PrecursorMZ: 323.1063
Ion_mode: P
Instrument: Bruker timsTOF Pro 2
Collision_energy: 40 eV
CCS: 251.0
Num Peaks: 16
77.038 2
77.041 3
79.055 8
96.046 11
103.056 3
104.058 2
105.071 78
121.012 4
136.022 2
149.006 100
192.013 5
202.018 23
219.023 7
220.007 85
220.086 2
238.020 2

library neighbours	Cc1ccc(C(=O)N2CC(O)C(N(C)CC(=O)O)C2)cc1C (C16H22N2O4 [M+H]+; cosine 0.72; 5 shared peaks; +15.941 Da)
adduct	[M+H]+
formula	C15H18N2O4S
smiles	Cc1cc(CS(=O)(=O)CC(=O)NC(C)c2ccccc2)no1
